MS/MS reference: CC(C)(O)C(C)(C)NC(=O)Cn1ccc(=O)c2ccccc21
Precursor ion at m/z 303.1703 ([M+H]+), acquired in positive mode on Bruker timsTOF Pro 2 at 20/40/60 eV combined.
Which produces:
strong (>30%): 146.0608 203.0825 303.1724
medium (5-30%): 130.0657 158.0610 159.0686 186.0559 285.1610
CCS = 175.2
